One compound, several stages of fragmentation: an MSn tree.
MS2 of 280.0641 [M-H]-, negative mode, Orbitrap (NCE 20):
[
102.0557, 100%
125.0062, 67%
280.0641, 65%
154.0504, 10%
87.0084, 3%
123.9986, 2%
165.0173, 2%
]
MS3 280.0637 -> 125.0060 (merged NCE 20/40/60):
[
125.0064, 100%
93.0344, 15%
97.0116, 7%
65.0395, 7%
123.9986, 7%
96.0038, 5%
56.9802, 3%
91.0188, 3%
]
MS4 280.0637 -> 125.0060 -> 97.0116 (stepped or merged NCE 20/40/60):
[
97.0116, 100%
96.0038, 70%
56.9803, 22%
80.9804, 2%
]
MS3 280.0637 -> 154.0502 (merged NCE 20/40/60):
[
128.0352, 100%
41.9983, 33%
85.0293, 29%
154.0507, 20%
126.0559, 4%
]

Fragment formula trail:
C13H14NO4S- -(C7H9NO3)-> C6H5OS- -(CO)-> C5H5S-
C13H14NO4S- -(C6H6OS)-> C7H8NO3-
- Formula: C13H15NO4S
- Can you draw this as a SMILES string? CC(C)(NC(=O)C1CSc2ccccc2O1)C(=O)O
